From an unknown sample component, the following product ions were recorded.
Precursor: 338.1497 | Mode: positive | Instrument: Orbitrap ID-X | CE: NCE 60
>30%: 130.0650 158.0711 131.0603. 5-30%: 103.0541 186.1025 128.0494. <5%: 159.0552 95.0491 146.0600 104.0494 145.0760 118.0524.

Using [M+H]+, the arithmetic 338.1497 - 1.0073 gives 337.1424 Da for M.
24 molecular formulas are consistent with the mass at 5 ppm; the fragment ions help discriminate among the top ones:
C19H19N3O3 -0.6 ppm, 100%
C14H20ClN7O +1.9 ppm, 100%
C13H20N7O2P +2.4 ppm, 100%
C12H19N9OS -2.7 ppm, 100%
C12H16FN9O2 +3.9 ppm, 100%
Equal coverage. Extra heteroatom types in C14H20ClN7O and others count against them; C19H19N3O3 stands (-0.6 ppm, RDBE 12).
My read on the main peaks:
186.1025 C11H12N3+, loss of C8H8O3
159.0552 C9H7N2O+, loss of C10H13NO2
158.0711 C9H8N3+, loss of C10H12O3
95.0491 C6H7O+, loss of C13H13N3O2
Best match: Voxelotor (C19H19N3O3), SMILES CC(C)n1nccc1-c1ncccc1COc1cccc(O)c1C=O
What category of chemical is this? Organooxygen compounds / Carbonyl compounds
